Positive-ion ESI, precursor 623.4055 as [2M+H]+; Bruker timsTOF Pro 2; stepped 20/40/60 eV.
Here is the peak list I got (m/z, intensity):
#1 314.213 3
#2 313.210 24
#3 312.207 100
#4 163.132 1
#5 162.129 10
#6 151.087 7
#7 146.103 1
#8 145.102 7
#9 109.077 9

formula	C19H25N3O
smiles	Cc1n[nH]c(C)c1CCC(=O)N1CC(C)CC1c1ccccc1
name	3-(3,5-dimethyl-1H-pyrazol-4-yl)-1-(4-methyl-2-phenylpyrrolidin-1-yl)propan-1-one
